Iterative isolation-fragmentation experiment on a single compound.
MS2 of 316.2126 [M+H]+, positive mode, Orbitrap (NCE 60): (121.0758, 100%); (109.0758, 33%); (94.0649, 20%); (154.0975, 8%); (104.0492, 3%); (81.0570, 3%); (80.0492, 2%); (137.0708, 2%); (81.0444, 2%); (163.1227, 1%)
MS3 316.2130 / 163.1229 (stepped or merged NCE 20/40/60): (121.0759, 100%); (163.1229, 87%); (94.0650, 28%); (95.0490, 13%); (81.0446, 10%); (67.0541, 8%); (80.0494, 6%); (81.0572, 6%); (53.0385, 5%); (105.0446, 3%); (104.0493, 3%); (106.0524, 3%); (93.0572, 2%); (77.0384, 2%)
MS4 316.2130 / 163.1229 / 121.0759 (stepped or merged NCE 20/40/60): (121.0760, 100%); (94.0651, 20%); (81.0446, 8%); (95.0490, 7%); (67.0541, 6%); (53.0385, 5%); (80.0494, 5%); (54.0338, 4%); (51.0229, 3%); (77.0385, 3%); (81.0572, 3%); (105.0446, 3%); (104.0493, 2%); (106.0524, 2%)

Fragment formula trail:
C17H26N5O+, minus C7H11N3O gives C10H15N2+, minus C3H6 gives C7H9N2+
Formula:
C17H25N5O
Elucidated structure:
Cc1n[nH]c(C)c1CC(=O)NC1CCCc2cnn(C(C)C)c21
